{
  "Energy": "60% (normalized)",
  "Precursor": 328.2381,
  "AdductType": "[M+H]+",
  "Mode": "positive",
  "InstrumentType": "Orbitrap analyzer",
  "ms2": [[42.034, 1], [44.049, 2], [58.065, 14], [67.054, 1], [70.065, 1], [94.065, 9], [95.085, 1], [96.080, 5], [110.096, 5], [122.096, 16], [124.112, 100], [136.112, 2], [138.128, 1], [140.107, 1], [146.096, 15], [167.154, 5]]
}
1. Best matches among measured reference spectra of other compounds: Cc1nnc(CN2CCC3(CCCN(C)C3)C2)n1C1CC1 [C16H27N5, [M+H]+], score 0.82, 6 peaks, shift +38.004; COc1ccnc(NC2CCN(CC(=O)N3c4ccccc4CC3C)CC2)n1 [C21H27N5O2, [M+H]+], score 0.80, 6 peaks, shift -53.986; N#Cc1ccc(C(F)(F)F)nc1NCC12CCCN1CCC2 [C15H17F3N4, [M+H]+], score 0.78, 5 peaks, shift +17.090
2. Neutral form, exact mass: 327.2311
3. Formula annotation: C20H29N3O
4. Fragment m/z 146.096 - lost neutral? C10H18N2O
5. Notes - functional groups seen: amide; tertiary amine; benzene ring; piperidine; pyrrolidine
6. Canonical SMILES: CN1CCCC2(CCN(CC(=O)Nc3ccc4c(c3)CCC4)C2)C1
